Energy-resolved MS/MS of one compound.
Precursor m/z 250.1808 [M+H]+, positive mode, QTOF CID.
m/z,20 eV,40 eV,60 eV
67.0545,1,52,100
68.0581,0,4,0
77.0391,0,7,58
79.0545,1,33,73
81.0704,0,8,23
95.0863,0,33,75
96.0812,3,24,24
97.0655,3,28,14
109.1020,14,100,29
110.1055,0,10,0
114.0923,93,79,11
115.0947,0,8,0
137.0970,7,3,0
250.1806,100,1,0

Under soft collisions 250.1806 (C15H24NO2+) leads; under hard collisions 67.0545 (C5H7+) leads.
{"fragments": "114.0923 C6H12NO+, 109.1020 C8H13+, 97.0655 C6H9O+, 96.0812 C6H10N+, 95.0863 C7H11+, 81.0704 C6H9+, 79.0545 C6H7+, 77.0391 C6H5+", "formula": "C15H23NO2", "smiles": "O=C(CC1CC2CCC1C2)NC1CC2CCC1O2"}
